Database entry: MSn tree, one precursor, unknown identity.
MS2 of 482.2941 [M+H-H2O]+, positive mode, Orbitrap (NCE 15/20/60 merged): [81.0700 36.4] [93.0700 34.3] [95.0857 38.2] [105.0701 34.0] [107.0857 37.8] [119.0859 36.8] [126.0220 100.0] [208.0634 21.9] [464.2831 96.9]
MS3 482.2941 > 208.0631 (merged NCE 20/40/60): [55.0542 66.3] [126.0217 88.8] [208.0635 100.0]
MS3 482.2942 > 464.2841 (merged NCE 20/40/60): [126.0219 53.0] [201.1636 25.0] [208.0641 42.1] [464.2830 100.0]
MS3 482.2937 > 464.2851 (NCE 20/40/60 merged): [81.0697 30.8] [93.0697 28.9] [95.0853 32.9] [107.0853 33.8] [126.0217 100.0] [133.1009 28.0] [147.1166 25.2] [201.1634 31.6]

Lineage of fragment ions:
C26H44NO5S+ -(C19H30O)-> C7H14NO4S+
C26H44NO5S+ -(H2O)-> C26H42NO4S+
C26H44NO5S+ -(H2O)-> C26H42NO4S+
{"formula": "C26H45NO6S", "smiles": "CC(CCC(=O)NCCS(=O)(=O)O)C1CCC2C3C(O)CC4CC(O)CCC4(C)C3CCC12C", "main_genus": "Homo"}
